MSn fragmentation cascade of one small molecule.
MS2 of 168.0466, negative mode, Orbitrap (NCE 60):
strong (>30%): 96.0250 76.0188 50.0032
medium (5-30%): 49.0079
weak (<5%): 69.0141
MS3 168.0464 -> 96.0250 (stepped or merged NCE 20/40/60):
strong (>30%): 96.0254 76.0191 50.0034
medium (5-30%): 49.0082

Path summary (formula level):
C8H7FNO2- -(C3H4O2)-> C5H3FN-
1. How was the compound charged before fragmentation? [M-H]-
2. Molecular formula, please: C8H8FNO2
3. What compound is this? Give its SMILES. O=C(O)CCc1cncc(F)c1
